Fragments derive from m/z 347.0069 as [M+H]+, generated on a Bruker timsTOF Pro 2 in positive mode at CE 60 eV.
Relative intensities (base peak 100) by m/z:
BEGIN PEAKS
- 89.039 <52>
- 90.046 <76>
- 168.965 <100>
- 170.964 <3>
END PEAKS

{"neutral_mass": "345.9987", "fragments": "168.965 C7H6Br+, 90.046 C7H6+, 89.039 C7H5+", "formula": "C12H15BrN2O3S", "smiles": "CC(=O)NC1CN(S(=O)(=O)c2cccc(C)c2Br)C1"}
